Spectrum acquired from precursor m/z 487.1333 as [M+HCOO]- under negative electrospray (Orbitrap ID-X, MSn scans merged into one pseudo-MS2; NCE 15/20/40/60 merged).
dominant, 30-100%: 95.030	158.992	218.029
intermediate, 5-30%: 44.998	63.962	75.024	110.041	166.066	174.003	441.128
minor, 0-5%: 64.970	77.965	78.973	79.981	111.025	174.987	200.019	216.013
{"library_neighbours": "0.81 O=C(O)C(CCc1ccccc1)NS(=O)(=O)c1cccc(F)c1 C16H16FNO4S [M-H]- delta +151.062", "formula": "C23H23FN2O4S", "precursor_ion": "C24H24FN2O6S-", "smiles": "c12ccccc1n(CC(O)CN(CCO)S(=O)(=O)c1ccc(F)cc1)c1ccccc21"}
